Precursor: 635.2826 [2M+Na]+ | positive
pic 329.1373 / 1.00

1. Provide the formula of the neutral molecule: C18H18N4O
2. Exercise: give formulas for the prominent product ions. 329.1373 C18H18N4NaO+
3. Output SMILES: c1(NC(=O)NC(c2ccccc2)c2ccccc2)ccn(C)n1
4. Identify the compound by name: 1-(diphenylmethyl)-3-(1-methyl-1H-pyrazol-3-yl)urea
5. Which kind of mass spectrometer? Bruker timsTOF Pro 2
6. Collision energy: 20/40/60 eV combined
7. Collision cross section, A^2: 262.1
